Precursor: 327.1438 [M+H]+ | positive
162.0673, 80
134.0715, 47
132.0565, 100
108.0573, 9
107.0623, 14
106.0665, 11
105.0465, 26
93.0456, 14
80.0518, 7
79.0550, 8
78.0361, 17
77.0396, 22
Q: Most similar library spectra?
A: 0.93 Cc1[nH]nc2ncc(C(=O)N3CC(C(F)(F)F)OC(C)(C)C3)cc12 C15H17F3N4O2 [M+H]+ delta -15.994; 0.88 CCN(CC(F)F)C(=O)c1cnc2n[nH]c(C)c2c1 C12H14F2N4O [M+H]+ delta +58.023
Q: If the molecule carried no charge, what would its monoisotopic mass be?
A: 326.1354
Q: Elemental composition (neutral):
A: C15H17F3N4O
Q: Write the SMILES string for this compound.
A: Cc1[nH]nc2ncc(C(=O)N3CCCC(C(F)(F)F)C3C)cc12
Q: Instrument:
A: Bruker timsTOF Pro 2
Q: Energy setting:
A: 60 eV
Q: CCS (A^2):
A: 175.8
